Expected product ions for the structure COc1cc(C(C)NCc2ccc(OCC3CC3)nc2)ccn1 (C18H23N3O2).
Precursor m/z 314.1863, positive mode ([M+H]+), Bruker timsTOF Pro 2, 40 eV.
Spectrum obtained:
80.050 <11>
108.045 <100>
117.071 <2>
134.059 <2>
162.092 <17>
Collision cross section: 183.8
